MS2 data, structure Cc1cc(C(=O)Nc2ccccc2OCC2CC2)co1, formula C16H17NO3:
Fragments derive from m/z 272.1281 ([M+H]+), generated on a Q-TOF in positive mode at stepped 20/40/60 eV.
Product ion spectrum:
[81.0336 0.07 = C5H5O+, 109.0289 1.00 = C6H5O2+, 218.0817 0.12 = C12H12NO3+, 272.1284 0.04 = C16H18NO3+]
